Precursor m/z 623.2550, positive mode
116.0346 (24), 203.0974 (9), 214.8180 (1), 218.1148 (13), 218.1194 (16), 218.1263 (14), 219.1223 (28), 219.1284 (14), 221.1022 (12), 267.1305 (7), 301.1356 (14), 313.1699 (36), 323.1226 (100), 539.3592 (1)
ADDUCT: [2M+Na]+
FORMULA: C14H16N6O2
FRAGMENTS: 323.1226 C14H16N6NaO2+
SMILES: c1cc(N(C)Cc2ccc(OC)cc2OC)nn2nnnc12
INSTRUMENT: Bruker timsTOF Pro 2
COLLISION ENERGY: 40 eV
CCS: 241.2
